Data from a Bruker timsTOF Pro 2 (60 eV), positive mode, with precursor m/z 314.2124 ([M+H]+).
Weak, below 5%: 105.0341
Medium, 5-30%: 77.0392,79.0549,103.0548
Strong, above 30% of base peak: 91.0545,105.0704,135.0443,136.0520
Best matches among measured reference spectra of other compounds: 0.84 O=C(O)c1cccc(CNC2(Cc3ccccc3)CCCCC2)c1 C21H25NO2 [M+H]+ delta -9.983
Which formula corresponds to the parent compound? C20H27NO2
Interpreted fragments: 135.0443 C8H7O2+; 105.0704 C8H9+; 91.0545 C7H7+
The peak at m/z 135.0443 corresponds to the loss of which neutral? C12H21N
RDBE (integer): 8
Predicted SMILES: COc1cccc(CNC(c2ccccc2)C(C)(C)C)c1OC
What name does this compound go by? [(2,3-dimethoxyphenyl)methyl](2,2-dimethyl-1-phenylpropyl)amine
